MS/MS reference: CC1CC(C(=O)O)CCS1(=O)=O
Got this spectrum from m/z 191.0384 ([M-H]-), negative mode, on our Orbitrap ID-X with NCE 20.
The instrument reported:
High (over 30%): 127.076, 191.038 | Mid (5 to 30%): 63.962, 78.985, 93.001
